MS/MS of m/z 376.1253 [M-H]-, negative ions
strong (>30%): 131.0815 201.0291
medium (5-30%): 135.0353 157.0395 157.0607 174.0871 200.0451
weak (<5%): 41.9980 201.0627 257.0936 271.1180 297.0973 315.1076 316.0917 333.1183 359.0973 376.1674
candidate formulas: C17H17F6N3 (-0.2 ppm), C11H26Cl2FN7S (-1.5 ppm), C16H19N5O6 (-2.5 ppm), C12H15F4N9O (-2.6 ppm); 46 CHNOPSFCl formulas within 5 ppm
formula: C16H19N5O6
fragments: 359.0973 C16H15N4O6-, 333.1183 C15H17N4O5-, 297.0973 C15H13N4O3-, 271.1180 C14H15N4O2-, 200.0451 C10H6N3O2-, 174.0871 C6H12N3O3-, 157.0607 C6H9N2O3-, 131.0815 C5H11N2O2-
smiles: c1cccc2c(=O)n(CC(=O)NC(CCCNC(N)=O)C(=O)O)c(=O)[nH]c12
instrument: Orbitrap ID-X
collision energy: 30% (normalized)
